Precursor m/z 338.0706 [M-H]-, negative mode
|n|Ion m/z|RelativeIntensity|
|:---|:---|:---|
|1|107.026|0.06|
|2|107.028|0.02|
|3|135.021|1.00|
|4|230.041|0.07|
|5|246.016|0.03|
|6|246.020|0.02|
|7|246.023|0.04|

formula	C18H14ClN3O2
rdbe	13
smiles	O=C(Nc1ncccc1OCc1ccncc1)c1ccc(Cl)cc1
instrument	Bruker timsTOF Pro 2
collision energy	40 eV
ccs	179.2
